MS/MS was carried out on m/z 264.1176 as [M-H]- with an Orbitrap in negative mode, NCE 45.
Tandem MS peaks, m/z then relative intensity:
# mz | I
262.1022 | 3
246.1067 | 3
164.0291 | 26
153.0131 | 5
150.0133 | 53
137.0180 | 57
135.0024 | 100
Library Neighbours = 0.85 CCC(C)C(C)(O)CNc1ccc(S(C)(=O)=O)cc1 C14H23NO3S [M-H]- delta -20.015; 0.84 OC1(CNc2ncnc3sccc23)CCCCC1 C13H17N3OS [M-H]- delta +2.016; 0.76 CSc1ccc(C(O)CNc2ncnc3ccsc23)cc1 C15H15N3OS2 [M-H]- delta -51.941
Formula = C13H19N3OS
Fragments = 150.0133 C6H4N3S-; 137.0180 C6H5N2S-; 135.0024 C6H3N2S-
Rdbe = 6
Groups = alcohol, thiophene, pyrimidine
Smiles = C(Nc1ncnc2ccsc12)C(O)CC(C)(C)C
